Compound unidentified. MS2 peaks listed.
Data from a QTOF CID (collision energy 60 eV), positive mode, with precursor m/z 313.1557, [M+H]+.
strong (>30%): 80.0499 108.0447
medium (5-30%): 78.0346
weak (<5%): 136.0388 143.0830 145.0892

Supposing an [M+H]+ ion, M works out to 313.1557 - 1.0073 = 312.1484 Da.
10 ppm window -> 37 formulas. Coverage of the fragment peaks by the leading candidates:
C15H21FN2O4 -0.4 ppm, 100%
C18H20N2O3 +3.3 ppm, 100%
C12H21N6O2P +6.6 ppm, 100%
Coverage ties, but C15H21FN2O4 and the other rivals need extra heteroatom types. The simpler C18H20N2O3 is right (+3.3 ppm; RDBE 10).
Fragment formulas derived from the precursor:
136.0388 C7H6NO2+, loss of C11H15NO
108.0447 C6H6NO+, loss of C12H15NO2
80.0499 C5H6N+, loss of C13H15NO3
78.0346 C5H4N+, loss of C13H17NO3
These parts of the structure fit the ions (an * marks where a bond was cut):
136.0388 *C(=O)Cn1ccccc1=O
108.0447 *Cn1ccccc1=O
Spectrum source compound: O=C(Cn1ccccc1=O)Nc1cccc(OC2CCCC2)c1, C18H20N2O3.
